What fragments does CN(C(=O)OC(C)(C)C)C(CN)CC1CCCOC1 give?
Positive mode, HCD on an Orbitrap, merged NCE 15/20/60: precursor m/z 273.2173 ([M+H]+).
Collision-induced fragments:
44.049 | 0.16 C2H6N+; 55.054 | 0.04 C4H7+; 70.065 | 0.13 C4H8N+; 79.054 | 0.04 C6H7+; 81.070 | 0.04 C6H9+; 84.081 | 0.03 C5H10N+; 96.081 | 0.06 C6H10N+; 97.065 | 0.03 C6H9O+; 97.088 | 0.04 C6H11N+; 110.096 | 0.08 C7H12N+; 124.112 | 0.03 C8H14N+; 128.107 | 0.04 C7H14NO+; 138.128 | 0.03 C9H16N+; 142.123 | 0.06 C8H16NO+; 156.138 | 0.62 C9H18NO+; 173.165 | 1.00 C9H21N2O+; 200.128 | 0.03 C10H18NO3+; 217.155 | 0.86 C10H21N2O3+; 273.218 | 0.11 C14H29N2O3+
